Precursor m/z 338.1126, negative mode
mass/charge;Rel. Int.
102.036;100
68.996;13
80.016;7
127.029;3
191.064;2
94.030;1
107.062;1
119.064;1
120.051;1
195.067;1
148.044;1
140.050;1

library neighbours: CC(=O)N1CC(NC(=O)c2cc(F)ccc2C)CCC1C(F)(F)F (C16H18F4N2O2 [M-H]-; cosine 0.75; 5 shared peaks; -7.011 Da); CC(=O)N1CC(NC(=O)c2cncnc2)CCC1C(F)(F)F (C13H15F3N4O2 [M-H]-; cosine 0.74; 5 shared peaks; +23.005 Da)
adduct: [M-H]-
neutral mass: 339.1195
formula: C16H16F3N3O2
groups: amide; nitrile; benzene ring; piperidine; trifluoromethyl
smiles: CC(=O)N1CC(NC(=O)c2cccc(C#N)c2)CCC1C(F)(F)F
instrument: Bruker timsTOF Pro 2
collision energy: 60 eV
ccs: 176.0
